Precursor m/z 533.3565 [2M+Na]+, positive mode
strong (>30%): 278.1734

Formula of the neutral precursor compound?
C14H25NO3
Instrument:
Bruker timsTOF Pro 2
Energy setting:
60 eV
Collision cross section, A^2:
234.7
